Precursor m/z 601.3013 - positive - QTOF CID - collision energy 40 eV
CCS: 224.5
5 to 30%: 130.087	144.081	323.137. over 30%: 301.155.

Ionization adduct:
[2M+H]+
What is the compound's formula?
C17H20N2O3
Structure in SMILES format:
N1(C(=O)Cc2c[nH]c3cccc(C)c23)CCCC(C(=O)O)C1
